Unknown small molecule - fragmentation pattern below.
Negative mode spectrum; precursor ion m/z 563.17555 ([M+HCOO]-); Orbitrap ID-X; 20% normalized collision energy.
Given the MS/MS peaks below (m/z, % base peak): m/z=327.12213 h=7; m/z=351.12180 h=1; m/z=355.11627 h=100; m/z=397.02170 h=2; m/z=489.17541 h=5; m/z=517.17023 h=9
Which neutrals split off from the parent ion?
CH2O2 (formic acid from the adduct) to 517.17023
Chemical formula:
C26H30O11
Library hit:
Phellamurin
Canonical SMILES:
c1(OC2OC(CO)C(O)C(O)C2O)cc(O)c2c(c1CC=C(C)C)OC(c1ccc(O)cc1)C(O)C2=O
